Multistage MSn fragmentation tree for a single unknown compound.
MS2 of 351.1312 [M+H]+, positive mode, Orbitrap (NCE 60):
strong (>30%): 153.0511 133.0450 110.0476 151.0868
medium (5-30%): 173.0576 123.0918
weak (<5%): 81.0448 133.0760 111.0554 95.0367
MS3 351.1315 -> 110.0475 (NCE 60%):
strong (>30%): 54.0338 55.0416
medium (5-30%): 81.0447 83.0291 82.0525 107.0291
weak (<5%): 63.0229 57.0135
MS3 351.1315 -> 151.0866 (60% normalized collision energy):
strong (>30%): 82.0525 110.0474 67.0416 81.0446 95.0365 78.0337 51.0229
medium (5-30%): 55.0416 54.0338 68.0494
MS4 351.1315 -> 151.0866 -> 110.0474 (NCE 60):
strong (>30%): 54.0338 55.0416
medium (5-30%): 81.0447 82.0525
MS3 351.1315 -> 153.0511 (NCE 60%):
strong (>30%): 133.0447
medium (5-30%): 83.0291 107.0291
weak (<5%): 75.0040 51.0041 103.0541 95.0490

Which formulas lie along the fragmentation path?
C18H18F3N2O2+ -(C13H12F3O)-> C5H6N2O+
C18H18F3N2O2+ -(C10H7F3O)-> C8H11N2O+ -(C3H5)-> C5H6N2O+
C18H18F3N2O2+ -(C9H11FN2O2)-> C9H7F2+
What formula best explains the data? C18H17F3N2O2
Structure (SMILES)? CC1CN(C(=O)C(C)c2ccccc2C(F)(F)F)c2cccnc2O1
